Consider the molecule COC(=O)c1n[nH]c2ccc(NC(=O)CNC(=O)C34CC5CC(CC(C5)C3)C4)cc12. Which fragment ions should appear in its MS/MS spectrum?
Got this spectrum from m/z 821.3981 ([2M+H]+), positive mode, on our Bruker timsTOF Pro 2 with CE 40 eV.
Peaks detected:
220.134  100.0
192.078  67.9
160.051  9.0
135.117  3.0
CCS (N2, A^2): 283.9
